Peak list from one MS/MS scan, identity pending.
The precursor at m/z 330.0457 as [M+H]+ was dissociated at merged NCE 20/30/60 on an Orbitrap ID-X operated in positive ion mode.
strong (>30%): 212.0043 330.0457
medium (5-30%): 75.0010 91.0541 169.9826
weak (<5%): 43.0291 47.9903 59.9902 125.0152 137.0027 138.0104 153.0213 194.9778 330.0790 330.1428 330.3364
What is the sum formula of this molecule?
C16H12ClN3OS
Any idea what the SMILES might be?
O=C(Cc1ccccc1)Nc1nnc(-c2ccccc2Cl)s1
